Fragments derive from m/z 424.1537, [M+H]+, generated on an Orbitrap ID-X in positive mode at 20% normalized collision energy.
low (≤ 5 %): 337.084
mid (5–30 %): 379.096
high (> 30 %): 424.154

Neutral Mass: 423.1462
Precursor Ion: C22H23ClN5O2+
Fragments: 379.096 C20H16ClN4O2+
Neutral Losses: C2H7N (dimethylamine or ethylamine) to 379.096
Formula: C22H22ClN5O2
Rdbe: 14
Class: Organoheterocyclic compounds > Benzodiazepines > 1,4-benzodiazepines
Groups: amide, methoxy, benzene ring, aryl chloride
Smiles: CCNC(=O)CC1N=C(c2ccc(Cl)cc2)c2cc(OC)ccc2-n2c(C)nnc21
